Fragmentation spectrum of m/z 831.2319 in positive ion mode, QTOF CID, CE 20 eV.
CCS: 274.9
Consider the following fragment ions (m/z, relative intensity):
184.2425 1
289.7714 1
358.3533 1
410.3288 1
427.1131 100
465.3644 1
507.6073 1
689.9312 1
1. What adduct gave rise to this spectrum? [2M+Na]+
2. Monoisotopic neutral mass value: 404.1228
3. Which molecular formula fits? C20H24N2O3S2
